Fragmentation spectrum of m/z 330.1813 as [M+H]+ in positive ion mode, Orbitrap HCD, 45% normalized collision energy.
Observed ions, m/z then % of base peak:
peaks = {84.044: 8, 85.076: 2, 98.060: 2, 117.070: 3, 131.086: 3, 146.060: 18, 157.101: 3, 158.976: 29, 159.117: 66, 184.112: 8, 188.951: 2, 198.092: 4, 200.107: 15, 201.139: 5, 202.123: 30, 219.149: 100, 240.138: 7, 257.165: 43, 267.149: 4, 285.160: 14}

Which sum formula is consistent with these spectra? C18H23N3O3
Suggested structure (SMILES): NCCCCCc1cccc2c1CN(C1CCC(=O)NC1=O)C2=O
Compound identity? Lenalidomide-C5-NH2
